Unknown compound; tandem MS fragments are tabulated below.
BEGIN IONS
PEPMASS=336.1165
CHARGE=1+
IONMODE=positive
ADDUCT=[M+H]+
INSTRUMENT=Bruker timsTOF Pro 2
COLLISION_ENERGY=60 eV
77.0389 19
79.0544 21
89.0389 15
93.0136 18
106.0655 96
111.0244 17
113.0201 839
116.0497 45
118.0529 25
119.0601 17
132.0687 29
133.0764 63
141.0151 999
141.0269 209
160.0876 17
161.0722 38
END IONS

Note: [M+H]+ assumed; M = 336.1165 - 1.0073 = 335.1092 Da.
Exam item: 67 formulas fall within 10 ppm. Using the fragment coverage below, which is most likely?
C13H16F3N3O4 -0.2 ppm, 100%
C9H15F2N9OS +1.2 ppm, 100%
C14H20F2NO4P -1.7 ppm, 100%
C16H15F2N3O3 +3.2 ppm, 100%
Fragments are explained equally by C16H15F2N3O3 and C13H16F3N3O4; identified formula C16H15F2N3O3 (+3.2 ppm, RDBE 10).
Explaining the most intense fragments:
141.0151 C7H3F2O+, loss of C9H13N3O2
133.0764 C8H9N2+, loss of C8H7F2NO3
116.0497 C8H6N+, loss of C8H10F2N2O3
113.0201 C6H3F2+, loss of C10H13N3O3
106.0655 C7H8N+, loss of C9H8F2N2O3
For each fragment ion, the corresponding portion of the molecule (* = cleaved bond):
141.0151 *C(=O)c1cccc(F)c1F
113.0201 *c1cccc(F)c1F
Everything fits 5-[1-(2,3-difluorobenzoyl)piperidin-2-yl]-1H-pyrazole-4-carboxylic acid, C16H15F2N3O3, SMILES O=C(O)c1cn[nH]c1C1CCCCN1C(=O)c1cccc(F)c1F.
